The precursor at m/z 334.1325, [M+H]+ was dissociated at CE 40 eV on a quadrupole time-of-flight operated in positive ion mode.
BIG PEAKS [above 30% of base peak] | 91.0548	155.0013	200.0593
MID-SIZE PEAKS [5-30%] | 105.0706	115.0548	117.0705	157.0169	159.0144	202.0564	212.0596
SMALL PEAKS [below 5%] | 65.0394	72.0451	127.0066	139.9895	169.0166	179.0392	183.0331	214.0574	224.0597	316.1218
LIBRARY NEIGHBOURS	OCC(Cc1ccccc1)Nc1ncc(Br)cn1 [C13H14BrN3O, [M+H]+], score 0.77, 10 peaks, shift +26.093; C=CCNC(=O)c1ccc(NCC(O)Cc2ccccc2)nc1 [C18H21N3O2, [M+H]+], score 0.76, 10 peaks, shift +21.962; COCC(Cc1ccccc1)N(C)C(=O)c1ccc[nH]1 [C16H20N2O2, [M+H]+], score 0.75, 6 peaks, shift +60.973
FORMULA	C17H20ClN3O2
PRECURSOR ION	C17H21ClN3O2+
SMILES	C(CO)(Cc1ccccc1)Nc1ncc(C(=O)N(C)C)cc1Cl
